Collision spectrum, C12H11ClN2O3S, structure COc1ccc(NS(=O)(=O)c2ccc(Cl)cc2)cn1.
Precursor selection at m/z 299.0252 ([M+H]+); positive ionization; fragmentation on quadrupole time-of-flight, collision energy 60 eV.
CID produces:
- 109.041 | 999
- 82.029 | 486
- 81.045 | 362
- 124.064 | 35
